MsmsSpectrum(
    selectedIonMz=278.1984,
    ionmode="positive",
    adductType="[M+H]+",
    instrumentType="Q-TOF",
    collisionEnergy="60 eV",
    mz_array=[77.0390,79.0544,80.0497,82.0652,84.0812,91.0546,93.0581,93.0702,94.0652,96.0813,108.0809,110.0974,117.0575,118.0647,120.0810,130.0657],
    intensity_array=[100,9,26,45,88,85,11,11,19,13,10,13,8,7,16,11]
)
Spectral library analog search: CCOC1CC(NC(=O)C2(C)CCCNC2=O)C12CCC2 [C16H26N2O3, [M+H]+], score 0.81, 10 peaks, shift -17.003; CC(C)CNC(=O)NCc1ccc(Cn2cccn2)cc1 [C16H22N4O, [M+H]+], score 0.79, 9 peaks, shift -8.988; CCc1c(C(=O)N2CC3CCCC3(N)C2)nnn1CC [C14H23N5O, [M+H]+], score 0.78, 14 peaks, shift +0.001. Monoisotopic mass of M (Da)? 277.1903. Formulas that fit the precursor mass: C12H28N3O2P (-2.9 ppm), C14H23N5O (+3.1 ppm), C13H28ClN3O (-3.5 ppm), C14H31NS2 (+4.8 ppm), C13H27NO5 (+7.9 ppm); 7 CHNOPSFCl formulas within 10 ppm. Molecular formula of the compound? C14H23N5O. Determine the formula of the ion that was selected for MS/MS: C14H24N5O+. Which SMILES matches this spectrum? CCc1c(C(=O)NC2CC(N)C23CCC3)nnn1CC.
